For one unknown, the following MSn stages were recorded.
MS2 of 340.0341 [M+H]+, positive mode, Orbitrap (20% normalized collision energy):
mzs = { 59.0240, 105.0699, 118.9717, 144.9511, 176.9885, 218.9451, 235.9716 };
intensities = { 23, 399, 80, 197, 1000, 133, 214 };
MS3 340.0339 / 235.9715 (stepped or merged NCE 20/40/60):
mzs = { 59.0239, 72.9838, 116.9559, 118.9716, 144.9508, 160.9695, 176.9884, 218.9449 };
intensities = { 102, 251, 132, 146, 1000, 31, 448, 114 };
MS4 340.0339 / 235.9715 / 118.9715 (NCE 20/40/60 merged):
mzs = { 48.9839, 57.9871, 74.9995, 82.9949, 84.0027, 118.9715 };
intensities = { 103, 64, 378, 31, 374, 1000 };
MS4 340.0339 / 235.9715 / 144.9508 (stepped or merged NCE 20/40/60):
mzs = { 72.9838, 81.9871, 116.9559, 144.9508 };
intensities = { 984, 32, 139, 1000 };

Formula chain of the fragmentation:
C14H15ClN3OS2+, minus C8H8 gives C6H7ClN3OS2+, minus C2H3N3OS gives C4H4ClS+
C14H15ClN3OS2+, minus C8H8 gives C6H7ClN3OS2+, minus CH5N3S gives C5H2ClOS+
1. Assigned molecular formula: C14H14ClN3OS2
2. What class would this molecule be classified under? Organoheterocyclic compounds > Thiophenes > Thiophene carboxylic acids and derivatives
3. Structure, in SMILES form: CC(NC(=S)NNC(=O)c1ccc(Cl)s1)c1ccccc1
4. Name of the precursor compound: 2-[(5-chloro-2-thienyl)carbonyl]-N-(1-phenylethyl)hydrazinecarbothioamide
